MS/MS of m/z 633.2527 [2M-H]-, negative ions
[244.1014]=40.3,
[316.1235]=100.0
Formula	C14H23NO5S
Rdbe	4
Smiles	CC(C)N(CCC(=O)O)C(=O)C1CC12CCS(=O)(=O)CC2
Name	3-(1-{6,6-dioxo-6lambda6-thiaspiro[2.5]octan-1-yl}-N-(propan-2-yl)formamido)propanoic acid
Instrument	Bruker timsTOF Pro 2
Collision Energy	stepped 20/40/60 eV
Ccs	245.4
